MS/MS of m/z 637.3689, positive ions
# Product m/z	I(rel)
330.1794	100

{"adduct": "[2M+Na]+", "formula": "C16H25N3O3", "fragments": "330.1794 C16H25N3NaO3+", "instrument": "Bruker timsTOF Pro 2", "collision_energy": "40 eV", "ccs": "253.7"}
